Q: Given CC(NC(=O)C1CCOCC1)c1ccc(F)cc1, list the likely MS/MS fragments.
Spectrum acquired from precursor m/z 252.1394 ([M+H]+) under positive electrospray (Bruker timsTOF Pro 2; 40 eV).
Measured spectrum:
strong (>30%): 103.055 123.061 [C8H8F+]
medium (5-30%): 77.039 85.065 [C5H9O+]
CCS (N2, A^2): 158.4
